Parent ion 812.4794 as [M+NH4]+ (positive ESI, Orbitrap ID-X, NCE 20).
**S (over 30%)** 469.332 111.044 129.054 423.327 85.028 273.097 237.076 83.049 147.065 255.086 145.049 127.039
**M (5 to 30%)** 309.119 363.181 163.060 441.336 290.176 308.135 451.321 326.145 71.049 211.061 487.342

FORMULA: C42H66O14
SMILES: CC1CCC2(C(=O)O)CCC3(C(=O)O)C(=CCC4C5(C)CCC(OC6OC(C)C(OC7OC(CO)C(O)C(O)C7O)C(O)C6O)C(C)(C)C5CCC43C)C2C1C
